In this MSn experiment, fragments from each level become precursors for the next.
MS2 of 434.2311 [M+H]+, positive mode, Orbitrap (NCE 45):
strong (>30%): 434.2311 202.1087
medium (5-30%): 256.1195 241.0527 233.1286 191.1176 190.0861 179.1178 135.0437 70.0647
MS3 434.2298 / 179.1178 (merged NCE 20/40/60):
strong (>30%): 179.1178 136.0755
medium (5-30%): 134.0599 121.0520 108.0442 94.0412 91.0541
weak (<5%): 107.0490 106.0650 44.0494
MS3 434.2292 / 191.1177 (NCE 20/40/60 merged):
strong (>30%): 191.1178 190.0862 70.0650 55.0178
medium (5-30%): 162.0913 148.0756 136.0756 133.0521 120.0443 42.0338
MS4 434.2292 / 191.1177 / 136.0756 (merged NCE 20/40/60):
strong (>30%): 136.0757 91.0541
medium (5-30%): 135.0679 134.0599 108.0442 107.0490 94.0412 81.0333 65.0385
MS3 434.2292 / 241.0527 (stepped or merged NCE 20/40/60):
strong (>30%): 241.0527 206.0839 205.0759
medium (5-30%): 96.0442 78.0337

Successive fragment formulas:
C23H28N7O2+, minus C13H13N5O gives C10H15N2O+
C23H28N7O2+, minus C12H13N5O gives C11H15N2O+, minus C3H5N gives C8H10NO+
{"formula": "C23H27N7O2", "smiles": "Cc1cc(C)n(-c2cc(N3CC(C(=O)N4CCN(c5ccc(O)cc5)CC4)C3)ncn2)n1"}
